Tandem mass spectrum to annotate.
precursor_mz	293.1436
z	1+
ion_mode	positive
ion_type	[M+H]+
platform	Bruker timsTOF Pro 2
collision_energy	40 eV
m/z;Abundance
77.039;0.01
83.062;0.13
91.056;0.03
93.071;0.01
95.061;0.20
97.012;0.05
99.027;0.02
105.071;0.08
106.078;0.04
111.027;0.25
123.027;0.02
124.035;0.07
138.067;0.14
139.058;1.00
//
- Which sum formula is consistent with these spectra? C14H20N4OS
- Structure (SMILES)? C(NC(=O)NC(C)c1cc(C)sc1C)c1c[nH]nc1C
